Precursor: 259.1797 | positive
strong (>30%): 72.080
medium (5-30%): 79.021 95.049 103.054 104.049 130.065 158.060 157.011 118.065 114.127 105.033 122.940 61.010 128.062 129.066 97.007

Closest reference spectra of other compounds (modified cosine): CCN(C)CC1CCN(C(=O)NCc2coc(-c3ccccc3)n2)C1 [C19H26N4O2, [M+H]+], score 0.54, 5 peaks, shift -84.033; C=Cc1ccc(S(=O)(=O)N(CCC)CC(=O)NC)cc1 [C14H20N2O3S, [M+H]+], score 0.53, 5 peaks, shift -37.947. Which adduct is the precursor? [M+H-H2O]+. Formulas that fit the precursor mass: C11H25ClN6 (+0.2 ppm), C9H21FN8O (+2.7 ppm), C16H24N2O2 (-2.9 ppm). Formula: C16H24N2O2. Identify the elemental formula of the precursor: C16H23N2O+. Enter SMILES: COc1ccc(C2C(CNC(C)=O)CCCN2C)cc1. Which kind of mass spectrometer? Orbitrap ID-X. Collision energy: NCE 60%.
